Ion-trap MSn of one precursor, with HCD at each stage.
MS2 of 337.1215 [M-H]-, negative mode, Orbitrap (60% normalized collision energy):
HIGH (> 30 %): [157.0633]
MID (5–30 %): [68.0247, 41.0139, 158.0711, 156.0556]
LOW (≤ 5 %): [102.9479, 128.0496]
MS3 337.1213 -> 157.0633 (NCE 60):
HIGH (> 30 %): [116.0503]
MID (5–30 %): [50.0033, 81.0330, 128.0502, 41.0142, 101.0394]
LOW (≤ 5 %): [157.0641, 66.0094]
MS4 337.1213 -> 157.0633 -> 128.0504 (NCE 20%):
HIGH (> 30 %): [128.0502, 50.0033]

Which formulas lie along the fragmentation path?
C19H18ClN4- -(C10H11ClN)-> C9H7N3- -(HN2)-> C9H6N-
1. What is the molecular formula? C19H19ClN4
2. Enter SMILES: Clc1cccc(C2(CNC(c3ccccc3)c3ncn[nH]3)CC2)c1
